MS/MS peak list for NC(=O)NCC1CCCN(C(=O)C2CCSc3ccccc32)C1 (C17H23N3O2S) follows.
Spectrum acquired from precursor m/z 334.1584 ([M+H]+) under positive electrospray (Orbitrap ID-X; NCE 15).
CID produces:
strong (>30%): 149.0421 [C9H9S+] 317.1326 [C17H21N2O2S+]
medium (5-30%): 177.0372 [C10H9OS+] 334.1588 [C17H24N3O2S+]
weak (<5%): 291.1535 [C16H23N2OS+]
